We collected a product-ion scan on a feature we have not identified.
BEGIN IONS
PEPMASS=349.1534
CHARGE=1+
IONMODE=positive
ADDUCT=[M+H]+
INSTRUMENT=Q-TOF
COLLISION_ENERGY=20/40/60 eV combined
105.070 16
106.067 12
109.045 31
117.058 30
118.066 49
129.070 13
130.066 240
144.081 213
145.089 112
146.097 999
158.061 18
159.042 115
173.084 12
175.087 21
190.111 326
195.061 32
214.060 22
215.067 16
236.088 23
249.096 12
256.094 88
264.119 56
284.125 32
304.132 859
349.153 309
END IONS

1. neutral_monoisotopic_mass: 348.1449
2. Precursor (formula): C19H20F3N2O+
3. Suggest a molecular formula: C19H19F3N2O
4. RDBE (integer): 10
5. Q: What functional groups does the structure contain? amide, aniline nitrogen, benzene ring, trifluoromethyl
6. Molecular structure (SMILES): CC1CC(C(N)=O)c2ccccc2N1Cc1ccccc1C(F)(F)F
